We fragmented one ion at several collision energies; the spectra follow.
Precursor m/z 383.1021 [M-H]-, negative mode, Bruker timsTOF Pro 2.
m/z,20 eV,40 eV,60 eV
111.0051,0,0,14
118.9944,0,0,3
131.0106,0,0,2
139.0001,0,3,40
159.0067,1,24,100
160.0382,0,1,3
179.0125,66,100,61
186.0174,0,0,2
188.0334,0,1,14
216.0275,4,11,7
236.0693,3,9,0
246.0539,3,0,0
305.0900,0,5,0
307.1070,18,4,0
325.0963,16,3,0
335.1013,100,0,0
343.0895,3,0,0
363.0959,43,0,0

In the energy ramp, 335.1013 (C17H14F3N2O2-) starts as the base peak and 159.0067 (C7H2F3O-) ends as it.
fragments: 363.0959 C18H14F3N2O3-, 335.1013 C17H14F3N2O2-, 325.0963 C16H13F4N2O-, 216.0275 C9H5F3NO2-, 188.0334 C8H5F3NO-, 179.0125 C7H3F4O-, 159.0067 C7H2F3O-, 139.0001 C7HF2O-
formula: C18H16F4N2O3
smiles: CCNC(=O)c1cccc(NC(=O)COc2ccc(C(F)(F)F)cc2F)c1
